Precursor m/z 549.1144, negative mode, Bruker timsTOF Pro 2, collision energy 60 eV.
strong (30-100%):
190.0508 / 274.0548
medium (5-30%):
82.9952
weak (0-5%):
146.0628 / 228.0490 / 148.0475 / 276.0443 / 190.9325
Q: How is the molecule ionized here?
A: [2M-H]-
Q: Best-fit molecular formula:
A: C14H13NO3S
Q: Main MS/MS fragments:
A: 274.0548 C14H12NO3S-, 190.0508 C10H8NO3-, 82.9952 C4H3S-
Q: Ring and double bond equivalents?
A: 9
Q: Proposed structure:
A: O=C(O)CCc1ccc(NC(=O)c2cccs2)cc1
